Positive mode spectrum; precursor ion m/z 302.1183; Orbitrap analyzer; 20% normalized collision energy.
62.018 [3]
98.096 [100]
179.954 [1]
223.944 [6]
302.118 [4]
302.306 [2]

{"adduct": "[M+H]+", "neutral_mass": "301.1110", "formula": "C13H15N7S", "groups": "tertiary amine; piperidine", "smiles": "c1cnc(-c2nn3c(CN4CCCCC4)nnc3s2)cn1"}
